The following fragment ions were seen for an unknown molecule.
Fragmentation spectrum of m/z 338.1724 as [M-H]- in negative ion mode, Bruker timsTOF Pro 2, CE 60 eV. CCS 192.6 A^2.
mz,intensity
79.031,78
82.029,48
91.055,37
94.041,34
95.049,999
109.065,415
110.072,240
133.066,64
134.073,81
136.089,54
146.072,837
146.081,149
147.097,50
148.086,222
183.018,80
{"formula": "C17H21N7O", "smiles": "CCc1nnc2n1CC(NC(=O)c1cnc3c(c1)c(C)nn3C)CC2"}
